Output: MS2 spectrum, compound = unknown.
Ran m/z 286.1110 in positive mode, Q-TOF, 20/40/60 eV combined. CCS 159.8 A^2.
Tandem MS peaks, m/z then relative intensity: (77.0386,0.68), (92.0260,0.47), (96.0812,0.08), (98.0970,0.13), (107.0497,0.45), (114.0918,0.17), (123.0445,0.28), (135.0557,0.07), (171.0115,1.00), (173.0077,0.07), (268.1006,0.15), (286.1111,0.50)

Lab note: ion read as [M+H]+, so M = 286.1110 - 1.0073 = 285.1037 Da.
formula_candidates=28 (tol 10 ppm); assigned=C13H19NO4S; error=+0.9 ppm; rdbe=5
Interpretation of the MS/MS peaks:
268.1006 C13H18NO3S+, loss of water (H2O)
171.0115 C7H7O3S+, loss of C6H13NO
114.0918 C6H12NO+, loss of C7H8O3S
107.0497 C7H7O+, loss of C6H13NO3S
98.0970 C6H12N+, loss of C7H8O4S
92.0260 C6H4O+, loss of C7H16NO3S
77.0386 C6H5+, loss of C7H15NO4S; phenyl
Structural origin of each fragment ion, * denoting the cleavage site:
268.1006 *CC1CN(S(=O)(=O)c2ccc(OC)cc2)CC1C
171.0115 *S(=O)(=O)c1ccc(OC)cc1
114.0918 *N1CC(C)C(CO)C1
107.0497 *c1ccc(OC)cc1
Match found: C13H19NO4S / C(O)C1CN(S(=O)(=O)c2ccc(OC)cc2)CC1C
